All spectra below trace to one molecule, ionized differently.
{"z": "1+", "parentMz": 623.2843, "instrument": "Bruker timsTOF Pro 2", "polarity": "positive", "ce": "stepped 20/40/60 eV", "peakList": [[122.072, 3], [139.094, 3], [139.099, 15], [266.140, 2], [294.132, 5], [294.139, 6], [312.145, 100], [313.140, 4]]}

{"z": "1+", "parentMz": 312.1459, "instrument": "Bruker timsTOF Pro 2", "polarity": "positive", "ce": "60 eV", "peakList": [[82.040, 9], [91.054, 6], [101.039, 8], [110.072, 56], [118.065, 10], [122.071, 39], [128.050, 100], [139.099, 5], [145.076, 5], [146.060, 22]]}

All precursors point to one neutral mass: 311.1385 from 623.2843 as [2M+H]+, 311.1386 from 312.1459 as [M+H]+.
- Write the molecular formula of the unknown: C16H17N5O2
- MS2 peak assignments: from the [M+H]+ precursor, 146.060 C9H8NO+, 128.050 C9H6N+, 122.071 C6H8N3+, 118.065 C8H8N+, 110.072 C5H8N3+
- Inferred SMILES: O=C1CC(C(=O)NCc2nnc3n2CCC3)c2ccccc2N1
- Compound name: 2-oxo-N-({5H,6H,7H-pyrrolo[2,1-c][1,2,4]triazol-3-yl}methyl)-1,2,3,4-tetrahydroquinoline-4-carboxamide
